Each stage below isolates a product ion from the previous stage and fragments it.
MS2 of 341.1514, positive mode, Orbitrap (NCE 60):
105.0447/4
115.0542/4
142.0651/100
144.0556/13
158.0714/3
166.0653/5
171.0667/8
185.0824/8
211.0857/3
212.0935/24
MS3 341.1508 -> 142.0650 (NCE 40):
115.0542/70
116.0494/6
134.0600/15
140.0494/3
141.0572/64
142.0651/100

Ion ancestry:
C20H17N6+ -(C10H9N5)-> C10H8N+
Adduct	[M+H]+
Formula	C20H16N6
Smiles	Cn1cc(-c2ccc3ncc(Cc4ccc5ncccc5c4)n3n2)cn1
Name	NVP-BVU972
